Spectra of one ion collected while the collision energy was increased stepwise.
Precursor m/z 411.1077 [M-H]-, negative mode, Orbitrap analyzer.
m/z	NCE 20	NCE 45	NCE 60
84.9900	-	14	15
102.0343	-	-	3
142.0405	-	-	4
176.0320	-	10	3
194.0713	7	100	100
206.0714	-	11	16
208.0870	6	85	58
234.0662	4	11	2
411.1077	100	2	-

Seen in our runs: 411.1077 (C21H14F3N4O2-) tops the low-energy scan, 194.0713 (C12H8N3-) tops the high-energy scan.
Write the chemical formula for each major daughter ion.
234.0662 C14H8N3O-; 208.0870 C13H10N3-; 206.0714 C13H8N3-; 194.0713 C12H8N3-; 84.9900 CF3O-
MolecularFormula:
C21H15F3N4O2
Canonical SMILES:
O=C(Cn1c(-c2ccccn2)nc2ccccc21)Nc1ccc(OC(F)(F)F)cc1
